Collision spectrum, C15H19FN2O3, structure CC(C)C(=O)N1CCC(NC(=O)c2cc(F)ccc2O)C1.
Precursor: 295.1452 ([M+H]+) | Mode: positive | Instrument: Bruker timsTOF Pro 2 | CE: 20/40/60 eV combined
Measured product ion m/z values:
70.0651 = 219 C4H8N+; 83.0290 = 85 C5H4F+; 87.0915 = 288 C4H11N2+; 111.0242 = 85 C6H4FO+; 139.0194 = 466 C7H4FO2+; 140.1076 = 36 C8H14NO+; 157.1339 = 247 C8H17N2O+; 158.1183 = 30;
179.0614 = 27 C9H8FN2O+; 208.0774 = 45 C11H11FNO2+; 225.1037 = 1000 C11H14FN2O2+; 295.1456 = 567 C15H20FN2O3+
